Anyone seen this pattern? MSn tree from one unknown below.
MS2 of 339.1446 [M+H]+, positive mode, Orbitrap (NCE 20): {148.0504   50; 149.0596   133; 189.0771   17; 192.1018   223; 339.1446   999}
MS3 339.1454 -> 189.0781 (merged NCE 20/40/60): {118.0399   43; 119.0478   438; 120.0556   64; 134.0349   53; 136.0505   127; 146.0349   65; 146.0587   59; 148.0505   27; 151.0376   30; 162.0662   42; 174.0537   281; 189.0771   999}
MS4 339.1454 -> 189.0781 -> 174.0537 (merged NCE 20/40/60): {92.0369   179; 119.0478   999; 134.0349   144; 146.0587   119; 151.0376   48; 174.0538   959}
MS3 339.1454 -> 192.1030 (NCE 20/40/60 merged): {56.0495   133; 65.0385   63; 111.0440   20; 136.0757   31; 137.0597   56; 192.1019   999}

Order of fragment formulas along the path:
C18H19N4O3+ -(C9H10O2)-> C9H9N4O+ -(CH3)-> C8H6N4O+
C18H19N4O3+ -(C7H5N3O)-> C11H14NO2+
formula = C18H18N4O3
smiles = CCN(Cc1ccc2c(c1)OCCO2)C(=O)c1cnc2nc[nH]c2c1
